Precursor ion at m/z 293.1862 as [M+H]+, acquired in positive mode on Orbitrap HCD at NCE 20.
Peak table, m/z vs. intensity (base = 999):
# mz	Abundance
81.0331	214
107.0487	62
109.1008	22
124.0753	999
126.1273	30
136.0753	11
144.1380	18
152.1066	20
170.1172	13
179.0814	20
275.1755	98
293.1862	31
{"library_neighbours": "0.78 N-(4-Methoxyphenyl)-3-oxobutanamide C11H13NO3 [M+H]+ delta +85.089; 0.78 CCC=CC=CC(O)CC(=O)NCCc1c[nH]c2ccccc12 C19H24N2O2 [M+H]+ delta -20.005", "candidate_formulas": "C16H24N2O3 (+0.8 ppm), C14H26F2N2S (+1.5 ppm), C14H29O4P (-4.9 ppm); 7 CHNOPSFCl formulas within 5 ppm", "formula": "C16H24N2O3", "fragments": "275.1755 C16H23N2O2+, 126.1273 C8H16N+, 124.0753 C7H10NO+, 107.0487 C7H7O+, 81.0331 C5H5O+", "neutral_losses": "H2O (water) to 275.1755", "smiles": "O=C(NCCC1CCCCC1O)NC1CC1c1ccco1", "name": "3-[(1RS&,2RS&)-2-(furan-2-yl)cyclopropyl]-1-{2-[(1RS,2RS)-2-hydroxycyclohexyl]ethyl}urea"}
